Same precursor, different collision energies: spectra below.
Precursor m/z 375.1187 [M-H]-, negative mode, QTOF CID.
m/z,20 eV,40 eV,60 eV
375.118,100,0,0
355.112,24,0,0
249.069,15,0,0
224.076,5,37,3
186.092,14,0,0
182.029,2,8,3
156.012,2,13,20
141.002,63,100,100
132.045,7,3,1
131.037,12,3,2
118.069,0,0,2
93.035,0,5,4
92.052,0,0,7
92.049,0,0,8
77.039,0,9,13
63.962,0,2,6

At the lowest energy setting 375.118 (C19H20FN2O3S-) is the base peak; at the highest, 141.002 (C6H5O2S-) is.
Fragments: 355.112 C19H19N2O3S-; 186.092 C12H12NO-; 156.012 C6H6NO2S-; 141.002 C6H5O2S-; 131.037 C8H5NO-; 77.039 C6H5-
Formula: C19H21FN2O3S
Smiles: C1CCN(S(=O)(=O)c2ccccc2)CC1C(=O)NCc1ccccc1F
